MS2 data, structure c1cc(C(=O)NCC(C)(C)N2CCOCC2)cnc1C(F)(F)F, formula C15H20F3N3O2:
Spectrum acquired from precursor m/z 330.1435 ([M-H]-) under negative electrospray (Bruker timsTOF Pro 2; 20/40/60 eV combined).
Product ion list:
68.996[0.08]; 76.019[0.04]; 146.023[1.00]; 330.144[0.97]
